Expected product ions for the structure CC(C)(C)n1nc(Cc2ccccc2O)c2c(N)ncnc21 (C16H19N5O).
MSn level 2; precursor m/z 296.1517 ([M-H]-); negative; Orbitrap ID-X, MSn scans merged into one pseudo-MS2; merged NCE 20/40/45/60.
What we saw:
296.1504 999 C16H18N5O-
213.0776 513
93.0344 392 C6H5O-
239.0805 375 C12H9N5O-
134.0470 216 C5H4N5-
240.0883 157 C12H10N5O-
146.0470 143 C6H4N5-
107.0362 136
238.0727 100 C12H8N5O-
119.0361 49 C5H3N4-
118.0409 45
221.0701 42 C12H7N5-
65.0143 38
145.0392 35 C6H3N5-
212.0698 30
183.0560 28
278.1400 27 C16H16N5-
64.0191 25
